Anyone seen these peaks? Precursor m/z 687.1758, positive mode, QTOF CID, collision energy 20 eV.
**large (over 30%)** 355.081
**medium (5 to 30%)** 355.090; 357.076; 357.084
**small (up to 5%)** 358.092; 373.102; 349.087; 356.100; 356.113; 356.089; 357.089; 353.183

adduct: [2M+Na]+
formula: C17H17ClN2O3
